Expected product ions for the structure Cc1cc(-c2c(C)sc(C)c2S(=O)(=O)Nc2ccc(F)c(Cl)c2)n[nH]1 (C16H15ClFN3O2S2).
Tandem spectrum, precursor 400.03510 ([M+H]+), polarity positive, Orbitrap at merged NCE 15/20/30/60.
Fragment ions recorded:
peak_mz;rel. int.
117.05708;3
150.03694;5
164.05270;3
167.99340;8
174.03713;3
191.06349;11
255.02547;100
400.03494;23
